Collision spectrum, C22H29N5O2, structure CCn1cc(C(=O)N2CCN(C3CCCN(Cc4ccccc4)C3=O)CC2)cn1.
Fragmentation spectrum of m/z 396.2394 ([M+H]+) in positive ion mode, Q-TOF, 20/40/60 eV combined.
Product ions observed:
MEDIUM, 5 to 30% | 91.055 [C7H7+] 160.113 [C11H14N+] 166.098 [C8H12N3O+] 192.114 [C10H14N3O+] 261.172 [C14H21N4O+] 272.176 [C16H22N3O+] 300.171 [C17H22N3O2+]
TALL, over 30% | 95.025 [C4H3N2O+] 123.056 [C6H7N2O+] 396.240 [C22H30N5O2+]
Collision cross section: 206.8
